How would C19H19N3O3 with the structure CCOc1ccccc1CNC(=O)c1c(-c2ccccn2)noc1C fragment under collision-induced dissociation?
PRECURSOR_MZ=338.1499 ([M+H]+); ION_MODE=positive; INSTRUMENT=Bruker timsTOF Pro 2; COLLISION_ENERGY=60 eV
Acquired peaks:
m (5-30%)	77.040 / 78.035 / 79.055 / 107.050 / 115.055 / 117.046 / 145.040
s (>30%)	91.055
Ion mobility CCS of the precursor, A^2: 178.6
